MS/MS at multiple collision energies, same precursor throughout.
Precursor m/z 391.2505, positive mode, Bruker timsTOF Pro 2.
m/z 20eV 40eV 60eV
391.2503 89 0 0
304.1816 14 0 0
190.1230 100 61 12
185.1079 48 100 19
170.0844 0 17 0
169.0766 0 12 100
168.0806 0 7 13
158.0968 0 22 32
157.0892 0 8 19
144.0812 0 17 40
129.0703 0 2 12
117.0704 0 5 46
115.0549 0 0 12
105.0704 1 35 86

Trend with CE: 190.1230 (C12H16NO+) dominant early, 169.0766 (C11H9N2+) dominant late.
By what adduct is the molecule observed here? [M+H]+. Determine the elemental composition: C24H30N4O. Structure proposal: Cc1ccc(CNCc2ccccc2CN2CCC(O)C2)c(-c2cnn(C)c2)c1.
